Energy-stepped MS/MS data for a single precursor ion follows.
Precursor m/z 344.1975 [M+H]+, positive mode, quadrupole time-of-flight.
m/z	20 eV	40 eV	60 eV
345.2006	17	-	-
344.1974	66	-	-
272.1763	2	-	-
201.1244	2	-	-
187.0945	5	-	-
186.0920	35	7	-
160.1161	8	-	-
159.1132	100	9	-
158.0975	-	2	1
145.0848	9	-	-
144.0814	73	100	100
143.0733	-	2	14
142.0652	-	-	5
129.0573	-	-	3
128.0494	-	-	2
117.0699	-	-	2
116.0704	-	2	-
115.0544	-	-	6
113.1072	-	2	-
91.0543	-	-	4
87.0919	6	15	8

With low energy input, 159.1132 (C7H15N2O2+) is the prominent product ion; with high energy input, 144.0814 (C10H10N+) is.
{"fragments": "186.0920 C12H12NO+; 159.1132 C7H15N2O2+; 144.0814 C10H10N+; 143.0733 C10H9N+; 87.0919 C4H11N2+", "formula": "C19H25N3O3", "smiles": "Cc1ccc2[nH]cc(CCC(=O)N3CCN(C(=O)C(C)O)CC3)c2c1"}
